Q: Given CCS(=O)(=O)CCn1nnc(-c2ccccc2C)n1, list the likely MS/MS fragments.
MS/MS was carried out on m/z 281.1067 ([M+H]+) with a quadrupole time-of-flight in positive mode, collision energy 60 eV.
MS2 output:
(117.0582, 100)
(91.0546, 43) C7H7+
(118.0656, 41)
(116.0501, 40)
(90.0472, 37) C7H6+
(89.0392, 21) C7H5+
(104.0627, 18)
(77.0395, 12) C6H5+
(104.0503, 11)
(103.0547, 11)
(131.0613, 10)
(78.0474, 10) C6H6+
Ion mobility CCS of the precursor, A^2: 161.7
